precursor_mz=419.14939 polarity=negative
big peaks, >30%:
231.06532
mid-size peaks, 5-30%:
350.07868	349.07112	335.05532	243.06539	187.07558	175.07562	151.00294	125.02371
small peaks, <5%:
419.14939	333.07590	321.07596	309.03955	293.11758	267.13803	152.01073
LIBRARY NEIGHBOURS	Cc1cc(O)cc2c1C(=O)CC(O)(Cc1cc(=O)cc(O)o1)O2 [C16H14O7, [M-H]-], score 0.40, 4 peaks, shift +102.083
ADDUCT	[M-H]-
NEUTRAL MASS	420.1573
CANDIDATE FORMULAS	C23H26F2O3S (-1.0 ppm), C25H24O6 (-1.5 ppm), C21H21ClN8 (-2.6 ppm), C26H28OS2 (-3.5 ppm); 95 CHNOPSFCl formulas within 5 ppm
FORMULA	C25H24O6
FRAGMENTS	350.07868 C20H14O6-, 349.07112 C20H13O6-, 335.05532 C19H11O6-, 243.06539 C14H11O4-, 231.06532 C13H11O4-, 187.07558 C12H11O2-, 175.07562 C11H11O2-, 151.00294 C7H3O4-
CLASS	Phenylpropanoids and polyketides > Flavonoids
NP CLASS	Shikimates and Phenylpropanoids > Flavonoids > Flavones
SMILES	CC(C)=CCc1c(-c2ccc(O)c3c2OC(C)(C)C=C3)oc2cc(O)cc(O)c2c1=O
NAME	Kuwanon A
MAIN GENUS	Morus
INSTRUMENT	Orbitrap ID-X
COLLISION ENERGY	NCE 45
